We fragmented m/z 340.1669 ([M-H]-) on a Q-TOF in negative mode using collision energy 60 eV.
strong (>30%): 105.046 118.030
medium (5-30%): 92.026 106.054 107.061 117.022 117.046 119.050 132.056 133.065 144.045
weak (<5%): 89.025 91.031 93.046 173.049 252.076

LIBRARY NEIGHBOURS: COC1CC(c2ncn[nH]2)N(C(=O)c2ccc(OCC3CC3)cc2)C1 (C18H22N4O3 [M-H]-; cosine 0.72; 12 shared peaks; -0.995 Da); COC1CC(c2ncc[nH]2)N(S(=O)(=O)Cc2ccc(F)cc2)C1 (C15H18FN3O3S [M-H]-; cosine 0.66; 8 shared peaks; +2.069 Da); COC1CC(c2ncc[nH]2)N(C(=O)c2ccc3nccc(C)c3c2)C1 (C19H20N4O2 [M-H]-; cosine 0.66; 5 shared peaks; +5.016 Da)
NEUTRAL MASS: 341.1739
CANDIDATE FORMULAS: C19H23N3O3 (+0.7 ppm), C14H23F4N3O2 (+4.5 ppm), C19H23F4N (-7.3 ppm); 43 CHNOPSFCl formulas within 10 ppm
FORMULA: C19H23N3O3
SMILES: COC1CC(c2ncc[nH]2)N(C(=O)c2ccc(OC3CCC3)cc2)C1
NAME: 2-[(4R)-1-(4-cyclobutoxybenzoyl)-4-methoxypyrrolidin-2-yl]-1H-imidazole
